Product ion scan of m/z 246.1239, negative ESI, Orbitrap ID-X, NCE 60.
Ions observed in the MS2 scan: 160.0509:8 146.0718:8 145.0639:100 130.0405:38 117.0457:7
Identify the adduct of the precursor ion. [M-H]-
MolecularFormula: C13H17N3O2
Best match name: 1-tert-butyl-3,6-dimethyl-1H-pyrazolo[3,4-b]pyridine-4-carboxylic acid
Structure, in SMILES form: Cc1cc(C(=O)O)c2c(C)nn(C(C)(C)C)c2n1
